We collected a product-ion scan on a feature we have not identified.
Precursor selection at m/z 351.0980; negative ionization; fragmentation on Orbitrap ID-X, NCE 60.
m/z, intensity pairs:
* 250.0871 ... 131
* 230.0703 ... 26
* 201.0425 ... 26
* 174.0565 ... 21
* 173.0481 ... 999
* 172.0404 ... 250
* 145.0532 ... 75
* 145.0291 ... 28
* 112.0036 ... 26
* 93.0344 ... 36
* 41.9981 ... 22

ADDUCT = [M-H]-
FORMULA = C19H16N2O5
SMILES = Cc1nc(C(=O)NCC(=O)O)c(O)c2ccc(Oc3ccccc3)cc12
NAME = Roxadustat
